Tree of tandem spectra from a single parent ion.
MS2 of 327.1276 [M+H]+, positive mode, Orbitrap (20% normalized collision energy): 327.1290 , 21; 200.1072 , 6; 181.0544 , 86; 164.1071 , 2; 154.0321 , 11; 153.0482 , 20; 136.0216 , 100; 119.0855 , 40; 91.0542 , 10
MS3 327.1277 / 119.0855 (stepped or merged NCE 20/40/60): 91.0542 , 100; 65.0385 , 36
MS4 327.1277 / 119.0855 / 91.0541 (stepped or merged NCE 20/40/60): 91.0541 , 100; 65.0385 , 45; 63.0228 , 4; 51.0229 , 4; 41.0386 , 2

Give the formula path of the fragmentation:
C17H19N4OS+, minus C8H8N4OS gives C9H11+, minus C2H4 gives C7H7+
Give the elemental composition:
C17H18N4OS
Give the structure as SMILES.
CCC(C(=O)NCc1cn(-c2cccs2)nn1)c1ccccc1
